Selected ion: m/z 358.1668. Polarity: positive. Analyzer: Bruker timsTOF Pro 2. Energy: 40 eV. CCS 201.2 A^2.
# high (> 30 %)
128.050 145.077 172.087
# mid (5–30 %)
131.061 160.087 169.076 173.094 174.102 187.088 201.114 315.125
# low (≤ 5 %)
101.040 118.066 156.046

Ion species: [M+H]+. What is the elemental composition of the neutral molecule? C21H19N5O. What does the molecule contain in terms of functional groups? amide; benzene ring; pyridine. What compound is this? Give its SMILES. CC(c1ccc(-n2cncn2)cc1)N(C)C(=O)c1ccc2ccccc2n1.
